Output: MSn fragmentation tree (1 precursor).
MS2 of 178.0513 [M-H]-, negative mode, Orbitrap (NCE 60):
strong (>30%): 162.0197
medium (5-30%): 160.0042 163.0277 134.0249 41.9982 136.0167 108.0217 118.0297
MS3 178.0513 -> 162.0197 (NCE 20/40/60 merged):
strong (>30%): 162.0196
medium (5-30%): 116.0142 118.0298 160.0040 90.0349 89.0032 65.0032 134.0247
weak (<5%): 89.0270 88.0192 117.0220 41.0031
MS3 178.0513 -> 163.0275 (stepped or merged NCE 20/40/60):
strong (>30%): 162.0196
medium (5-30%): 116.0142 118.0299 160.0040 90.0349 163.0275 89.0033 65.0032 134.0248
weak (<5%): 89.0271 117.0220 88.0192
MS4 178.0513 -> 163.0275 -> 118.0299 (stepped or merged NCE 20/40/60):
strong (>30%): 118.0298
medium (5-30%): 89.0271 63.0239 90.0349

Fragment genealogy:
C9H8NO3- -(CH4)-> C8H4NO3-
C9H8NO3- -(CH3)-> C8H5NO3- -(CHO2)-> C7H4NO-
Predicted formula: C9H9NO3
Superclass/class: Isoindoles and derivatives / Isoindoles
Putative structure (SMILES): CC1NC(=O)c2cc(O)cc(O)c21
Annotated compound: 4,6-Dihydroxy-3-methyl-2,3-dihydroisoindol-1-one
